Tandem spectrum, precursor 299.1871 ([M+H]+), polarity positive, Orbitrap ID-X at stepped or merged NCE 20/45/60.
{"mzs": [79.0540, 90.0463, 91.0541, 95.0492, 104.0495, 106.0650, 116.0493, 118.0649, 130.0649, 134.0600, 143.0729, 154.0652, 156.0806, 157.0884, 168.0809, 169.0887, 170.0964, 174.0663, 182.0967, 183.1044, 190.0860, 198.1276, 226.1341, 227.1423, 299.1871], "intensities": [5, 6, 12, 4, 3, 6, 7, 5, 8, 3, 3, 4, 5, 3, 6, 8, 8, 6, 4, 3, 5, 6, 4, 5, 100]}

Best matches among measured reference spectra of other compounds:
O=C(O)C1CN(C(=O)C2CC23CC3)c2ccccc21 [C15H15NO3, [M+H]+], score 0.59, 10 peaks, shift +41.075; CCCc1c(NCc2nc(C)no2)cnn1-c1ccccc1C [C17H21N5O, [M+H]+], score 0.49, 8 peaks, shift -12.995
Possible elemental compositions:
C17H22N4O (+1.6 ppm), C14H23FN4O2 (-2.3 ppm), C17H30S2 (+3.1 ppm), C9H26N6O3S (+3.7 ppm), C16H27ClN2O (-4.6 ppm); 8 CHNOPSFCl formulas within 5 ppm
Which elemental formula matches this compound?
C17H22N4O
Peak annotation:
130.0649 C9H8N+; 116.0493 C8H6N+; 106.0650 C7H8N+; 91.0541 C7H7+; 90.0463 C7H6+
Annotated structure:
CCC(=O)NCc1cccc(-n2cc(C3CCCC3)nn2)c1
Name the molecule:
N-{[3-(4-cyclopentyl-1H-1,2,3-triazol-1-yl)phenyl]methyl}propanamide
